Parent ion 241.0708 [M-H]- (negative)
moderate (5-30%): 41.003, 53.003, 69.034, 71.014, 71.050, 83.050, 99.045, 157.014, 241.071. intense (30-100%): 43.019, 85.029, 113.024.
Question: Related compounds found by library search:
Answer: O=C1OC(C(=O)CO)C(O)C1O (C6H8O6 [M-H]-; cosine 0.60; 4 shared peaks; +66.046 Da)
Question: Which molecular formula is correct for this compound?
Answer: C11H14O6
Question: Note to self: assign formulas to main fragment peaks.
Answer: 113.024 C5H5O3-, 85.029 C4H5O2-, 83.050 C5H7O-, 43.019 C2H3O-, 41.003 C2HO-
Question: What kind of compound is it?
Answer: Dihydrofurans / Furanones
Question: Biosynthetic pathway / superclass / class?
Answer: Polyketides; Cyclic polyketides
Question: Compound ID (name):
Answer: Massarilactone D
Question: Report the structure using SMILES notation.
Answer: CC=CC1OC2=C(C(=O)OC2(C)O)C(O)C1O
Question: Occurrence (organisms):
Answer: Carpobrotus edulis
Question: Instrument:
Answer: Orbitrap ID-X, MSn scans merged into one pseudo-MS2
Question: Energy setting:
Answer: NCE 15/20/40/60 merged
